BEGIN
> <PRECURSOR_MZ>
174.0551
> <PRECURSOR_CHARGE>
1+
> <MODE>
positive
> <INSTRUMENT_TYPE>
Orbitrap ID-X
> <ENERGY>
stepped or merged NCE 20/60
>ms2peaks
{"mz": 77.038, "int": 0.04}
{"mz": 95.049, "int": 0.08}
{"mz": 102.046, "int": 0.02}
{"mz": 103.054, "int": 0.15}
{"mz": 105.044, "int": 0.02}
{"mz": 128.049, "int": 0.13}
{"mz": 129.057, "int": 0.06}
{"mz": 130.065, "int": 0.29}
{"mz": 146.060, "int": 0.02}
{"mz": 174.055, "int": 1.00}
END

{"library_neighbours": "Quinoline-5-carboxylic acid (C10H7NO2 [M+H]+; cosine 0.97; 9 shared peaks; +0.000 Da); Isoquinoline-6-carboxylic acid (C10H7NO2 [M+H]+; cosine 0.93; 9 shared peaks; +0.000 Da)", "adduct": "[M+H]+", "candidate_formulas": "C10H7NO2 (+0.8 ppm), C5H10F3NS (-4.5 ppm)", "formula": "C10H7NO2", "smiles": "O=C(O)c1ccc2ncccc2c1", "name": "Quinoline-6-carboxylic acid"}
